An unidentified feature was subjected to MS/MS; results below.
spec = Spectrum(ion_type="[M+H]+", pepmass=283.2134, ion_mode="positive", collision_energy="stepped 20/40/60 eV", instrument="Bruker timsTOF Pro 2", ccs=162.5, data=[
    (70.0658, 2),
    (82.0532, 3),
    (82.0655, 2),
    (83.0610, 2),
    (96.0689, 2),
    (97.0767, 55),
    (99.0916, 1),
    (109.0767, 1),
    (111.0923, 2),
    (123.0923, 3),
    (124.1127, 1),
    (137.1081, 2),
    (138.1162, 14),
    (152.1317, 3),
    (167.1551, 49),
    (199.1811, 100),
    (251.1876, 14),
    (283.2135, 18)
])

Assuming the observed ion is [M+H]+, M is 283.2134 - 1.0073 = 282.2061 Da.
My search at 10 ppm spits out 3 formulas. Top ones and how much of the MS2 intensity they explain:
C14H26N4O2 +1.9 ppm, 100%
C11H27FN4O3 -2.1 ppm, 0%
C9H27ClN8 +5.0 ppm, 0%
Second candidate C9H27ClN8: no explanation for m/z 167.1551. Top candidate C14H26N4O2: C10H19N2+.
Top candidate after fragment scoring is C14H26N4O2 at +1.9 ppm with RDBE 4.
My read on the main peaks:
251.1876 C13H23N4O+, loss of methanol (CH4O)
199.1811 C11H23N2O+, loss of C3H4N2O
167.1551 C10H19N2+, loss of C4H8N2O2
138.1162 C8H14N2+, loss of C6H13N2O2
97.0767 C5H9N2+, loss of C9H18N2O2
82.0532 C4H6N2+, loss of C10H21N2O2
Portions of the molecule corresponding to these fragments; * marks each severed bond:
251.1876 *C(C)(CC)CN1CCN(C)C(c2nc(C)no2)C1
199.1811 *C1CN(CC(C)(CC)OC)CCN1C
167.1551 *C1CN(CC(*)(C)CC)CCN1C
97.0767 *C1CN(*)CCN1C
Correct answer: CCC(C)(CN1CCN(C)C(c2nc(C)no2)C1)OC with formula C14H26N4O2
